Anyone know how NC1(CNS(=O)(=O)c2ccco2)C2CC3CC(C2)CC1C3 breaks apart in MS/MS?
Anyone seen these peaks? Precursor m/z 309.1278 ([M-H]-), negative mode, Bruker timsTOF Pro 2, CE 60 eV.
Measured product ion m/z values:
S [over 30%]: m/z 130.9810 [C4H3O3S-]
M [5 to 30%]: m/z 63.9626 [O2S-]	67.0183 [C4H3O-]	81.0214	309.1285 [C15H21N2O3S-]
W [up to 5%]: m/z 64.9707 [HO2S-]	84.0215	145.9907 [C4H4NO3S-]
CCS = 173.4
